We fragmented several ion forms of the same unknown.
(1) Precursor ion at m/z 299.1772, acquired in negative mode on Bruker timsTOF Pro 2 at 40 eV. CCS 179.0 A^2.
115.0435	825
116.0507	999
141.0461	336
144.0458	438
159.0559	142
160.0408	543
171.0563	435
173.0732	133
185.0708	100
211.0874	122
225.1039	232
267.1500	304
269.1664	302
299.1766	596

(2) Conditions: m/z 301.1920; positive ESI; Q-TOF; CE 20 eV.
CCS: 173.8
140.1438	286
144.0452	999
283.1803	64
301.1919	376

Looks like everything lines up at 300.1845 from 299.1772 as [M-H]-; 300.1847 from 301.1920 as [M+H]+ neutral.
formula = C18H24N2O2
fragments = from the [M+H]+ precursor, 283.1803 C18H23N2O+, 144.0452 C9H6NO+, 140.1438 C9H18N+
smiles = CC(C)CC1(CO)CCCN1C(=O)c1ccc2cc[nH]c2c1
